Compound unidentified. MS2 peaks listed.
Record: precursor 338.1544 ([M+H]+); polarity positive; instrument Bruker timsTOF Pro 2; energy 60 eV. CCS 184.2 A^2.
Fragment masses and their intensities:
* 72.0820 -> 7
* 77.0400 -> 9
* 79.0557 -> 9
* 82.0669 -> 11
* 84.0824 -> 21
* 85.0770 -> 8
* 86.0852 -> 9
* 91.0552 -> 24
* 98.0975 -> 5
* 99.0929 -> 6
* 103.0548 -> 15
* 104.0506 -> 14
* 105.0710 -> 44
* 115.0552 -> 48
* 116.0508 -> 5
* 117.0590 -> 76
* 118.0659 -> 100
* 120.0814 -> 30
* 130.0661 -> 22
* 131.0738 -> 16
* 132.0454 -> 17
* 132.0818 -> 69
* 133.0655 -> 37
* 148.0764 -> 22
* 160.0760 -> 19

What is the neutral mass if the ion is [M+H]+? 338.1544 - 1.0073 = 337.1471 Da.
Accurate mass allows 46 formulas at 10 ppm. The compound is C16H23N3O3S (+3.3 ppm, 7 rings plus double bonds).
Given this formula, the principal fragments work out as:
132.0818 C9H10N+, loss of C7H14N2O3S
130.0661 C9H8N+, loss of C7H16N2O3S
120.0814 C8H10N+, loss of C8H14N2O3S
118.0659 C8H8N+, loss of C8H16N2O3S
115.0552 C9H7+, loss of C7H17N3O3S
105.0710 C8H9+, loss of C8H15N3O3S
91.0552 C7H7+, loss of C9H17N3O3S; benzyl/tropylium
Solution: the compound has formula C16H23N3O3S and SMILES CN(C)C1CCN(S(=O)(=O)c2ccc3c(c2)CCCC(=O)N3)C1.
